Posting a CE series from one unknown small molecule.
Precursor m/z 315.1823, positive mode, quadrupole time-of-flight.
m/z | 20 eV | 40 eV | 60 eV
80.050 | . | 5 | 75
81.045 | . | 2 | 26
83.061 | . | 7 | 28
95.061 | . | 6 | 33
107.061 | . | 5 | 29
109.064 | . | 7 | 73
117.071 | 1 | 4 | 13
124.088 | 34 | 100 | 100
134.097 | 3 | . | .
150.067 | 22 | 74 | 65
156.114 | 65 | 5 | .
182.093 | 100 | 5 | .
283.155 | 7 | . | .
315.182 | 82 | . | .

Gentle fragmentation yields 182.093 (C8H12N3O2+) as the main ion, while stronger fragmentation makes 124.088 (C6H10N3+) the main ion.
- Adduct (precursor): [M+H]+
- What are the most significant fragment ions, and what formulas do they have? 182.093 C8H12N3O2+; 156.114 C7H14N3O+; 150.067 C7H8N3O+; 124.088 C6H10N3+; 117.071 C9H9+; 107.061 C6H7N2+; 95.061 C5H7N2+; 83.061 C4H7N2+
- Which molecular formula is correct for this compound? C17H22N4O2
- Report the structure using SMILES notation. COCCc1cc(NC(=O)NC2Cc3ccccc3C2)n(C)n1
